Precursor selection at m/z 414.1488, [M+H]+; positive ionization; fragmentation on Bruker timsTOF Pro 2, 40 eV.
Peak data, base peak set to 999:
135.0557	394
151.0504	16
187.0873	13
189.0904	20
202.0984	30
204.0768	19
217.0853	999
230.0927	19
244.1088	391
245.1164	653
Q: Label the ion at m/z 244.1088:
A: C13H14N3O2+
Q: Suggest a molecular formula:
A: C21H23N3O4S
Q: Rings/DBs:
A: 12
Q: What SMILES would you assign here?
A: COc1cc(-c2noc(C3(S(=O)(=O)c4cc(C)ccc4C)CCCC3)n2)ccn1
Q: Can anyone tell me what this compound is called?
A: 4-{5-[1-(2,5-dimethylbenzenesulfonyl)cyclopentyl]-1,2,4-oxadiazol-3-yl}-2-methoxypyridine
